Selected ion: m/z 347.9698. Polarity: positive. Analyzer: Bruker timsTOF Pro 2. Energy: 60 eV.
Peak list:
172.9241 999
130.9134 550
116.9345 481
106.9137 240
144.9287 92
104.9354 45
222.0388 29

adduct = [M+H]+
formula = C15H10BrNO2S
fragments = 172.9241 C5H2BrO2+, 144.9287 C4H2BrO+, 116.9345 C3H2Br+
rdbe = 11
smiles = O=C(Nc1ccccc1-c1cccs1)c1ccoc1Br
